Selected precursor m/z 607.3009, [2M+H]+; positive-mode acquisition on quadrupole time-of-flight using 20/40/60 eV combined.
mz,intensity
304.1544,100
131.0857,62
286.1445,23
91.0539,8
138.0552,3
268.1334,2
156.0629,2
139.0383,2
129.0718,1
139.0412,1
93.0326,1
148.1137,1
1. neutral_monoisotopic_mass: 303.1471
2. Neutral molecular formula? C17H21NO4
3. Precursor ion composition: C34H43N2O8+
4. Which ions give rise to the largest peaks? 304.1544 C17H22NO4+, 286.1445 C17H20NO3+, 131.0857 C10H11+, 91.0539 C7H7+
5. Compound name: (3R,4S,5R)-3,4,5-trihydroxy-N-[(1r,3r)-3-phenylcyclobutyl]cyclohex-1-ene-1-carboxamide
6. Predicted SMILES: O=C(NC1CC(c2ccccc2)C1)C1=CC(O)C(O)C(O)C1
